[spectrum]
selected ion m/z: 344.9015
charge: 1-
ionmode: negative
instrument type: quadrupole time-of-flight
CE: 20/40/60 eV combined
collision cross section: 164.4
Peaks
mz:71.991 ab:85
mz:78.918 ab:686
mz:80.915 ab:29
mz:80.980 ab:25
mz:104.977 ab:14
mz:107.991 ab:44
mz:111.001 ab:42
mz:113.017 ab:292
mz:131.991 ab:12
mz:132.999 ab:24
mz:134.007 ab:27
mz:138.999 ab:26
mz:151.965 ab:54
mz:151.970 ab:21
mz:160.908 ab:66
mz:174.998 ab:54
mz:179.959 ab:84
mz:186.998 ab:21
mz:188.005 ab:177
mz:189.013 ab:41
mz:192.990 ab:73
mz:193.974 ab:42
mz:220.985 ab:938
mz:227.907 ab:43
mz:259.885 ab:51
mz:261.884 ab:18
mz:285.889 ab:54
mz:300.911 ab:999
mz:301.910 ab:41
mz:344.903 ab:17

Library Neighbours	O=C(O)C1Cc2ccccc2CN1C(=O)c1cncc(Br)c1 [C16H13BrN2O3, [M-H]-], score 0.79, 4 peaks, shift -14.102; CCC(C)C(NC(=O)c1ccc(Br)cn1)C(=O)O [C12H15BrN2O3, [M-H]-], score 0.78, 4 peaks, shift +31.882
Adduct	[M-H]-
Formula	C10H7BrN2O3S2
Fragments	300.911 C9H6BrN2OS2-; 220.985 C9H5N2OS2-; 192.990 C8H5N2S2-; 113.017 C4H5N2S-; 78.918 Br-
Neutral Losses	CO2 (carbon dioxide) to 300.911
Smiles	O=C(O)c1csc(CNC(=O)c2ccc(Br)s2)n1
